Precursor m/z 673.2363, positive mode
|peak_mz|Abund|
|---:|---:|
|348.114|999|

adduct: [2M+Na]+
formula: C15H17F2N3O3
instrument: Bruker timsTOF Pro 2
collision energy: stepped 20/40/60 eV
ccs: 247.0
